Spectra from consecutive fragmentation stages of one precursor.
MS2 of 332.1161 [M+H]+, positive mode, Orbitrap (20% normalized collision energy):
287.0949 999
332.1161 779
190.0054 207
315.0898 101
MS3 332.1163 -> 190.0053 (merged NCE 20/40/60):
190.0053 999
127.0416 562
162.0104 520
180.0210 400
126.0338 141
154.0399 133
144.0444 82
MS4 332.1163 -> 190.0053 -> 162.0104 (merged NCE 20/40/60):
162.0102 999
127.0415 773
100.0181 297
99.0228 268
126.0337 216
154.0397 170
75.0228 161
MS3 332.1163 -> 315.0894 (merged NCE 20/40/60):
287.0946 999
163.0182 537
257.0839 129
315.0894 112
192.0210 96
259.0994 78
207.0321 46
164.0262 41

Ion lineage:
C17H19ClN3O2+ -(C7H14N2O)-> C10H5ClNO+ -(CO)-> C9H5ClN+
C17H19ClN3O2+ -(H3N)-> C17H16ClN2O2+
formula	C17H18ClN3O2
smiles	NC(=O)C1(NC(=O)c2ccc(Cl)c3ncccc23)CCCCC1
